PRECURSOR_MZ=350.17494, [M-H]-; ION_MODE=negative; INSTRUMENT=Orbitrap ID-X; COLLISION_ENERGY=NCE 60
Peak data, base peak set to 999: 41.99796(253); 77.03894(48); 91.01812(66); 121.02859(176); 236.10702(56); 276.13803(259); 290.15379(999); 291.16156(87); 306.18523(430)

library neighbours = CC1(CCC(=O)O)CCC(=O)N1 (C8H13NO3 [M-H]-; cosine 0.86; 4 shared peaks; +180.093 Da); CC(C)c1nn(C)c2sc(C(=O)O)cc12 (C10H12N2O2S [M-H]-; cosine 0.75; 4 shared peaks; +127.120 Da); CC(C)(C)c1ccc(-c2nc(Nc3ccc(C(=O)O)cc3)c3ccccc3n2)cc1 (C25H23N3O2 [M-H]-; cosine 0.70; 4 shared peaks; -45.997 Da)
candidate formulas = C15H30NO6P (+3.3 ppm), C22H25NO3 (-3.5 ppm), C13H27FN5O3P (-3.8 ppm), C14H27ClFN5O2 (-4.3 ppm), C14H26FN3O6 (+4.7 ppm); 21 CHNOPSFCl formulas within 5 ppm
formula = C22H25NO3
fragments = 306.18523 C21H24NO-; 290.15379 C20H20NO-; 276.13803 C19H18NO-
diagnostic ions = 41.99796 = cyanate
class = Benzenoids / Tetralins
groups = carboxylic acid; amide; benzene ring
smiles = CC1(C)CCC(C)(C)c2cc(NC(=O)c3ccc(C(=O)O)cc3)ccc21
name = Tamibarotene
